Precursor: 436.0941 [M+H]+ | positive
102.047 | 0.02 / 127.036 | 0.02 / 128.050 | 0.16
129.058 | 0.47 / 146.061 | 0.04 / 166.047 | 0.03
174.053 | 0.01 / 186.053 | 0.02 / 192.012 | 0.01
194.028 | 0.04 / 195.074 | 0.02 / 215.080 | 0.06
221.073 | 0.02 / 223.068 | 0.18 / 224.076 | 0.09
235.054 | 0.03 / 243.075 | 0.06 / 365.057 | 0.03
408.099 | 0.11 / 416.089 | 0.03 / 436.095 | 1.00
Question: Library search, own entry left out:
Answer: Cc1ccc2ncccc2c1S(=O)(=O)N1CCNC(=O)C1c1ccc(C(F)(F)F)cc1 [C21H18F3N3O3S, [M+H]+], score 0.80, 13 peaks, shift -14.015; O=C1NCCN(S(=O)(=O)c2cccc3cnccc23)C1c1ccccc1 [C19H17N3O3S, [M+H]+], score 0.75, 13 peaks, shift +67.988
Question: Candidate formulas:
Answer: C20H16F3N3O3S (+0.9 ppm), C17H17F4N3O4S (-1.8 ppm), C14H25Cl2F2N5S2 (-6.5 ppm), C14H22F4N3O2PS2 (+9.4 ppm); 272 CHNOPSFCl formulas within 10 ppm
Question: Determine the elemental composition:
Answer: C20H16F3N3O3S
Question: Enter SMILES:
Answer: O=C1NCCN(S(=O)(=O)c2cccc3ncccc23)C1c1ccc(C(F)(F)F)cc1
Question: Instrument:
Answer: Bruker timsTOF Pro 2
Question: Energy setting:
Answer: stepped 20/40/60 eV
Question: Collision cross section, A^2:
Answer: 186.7
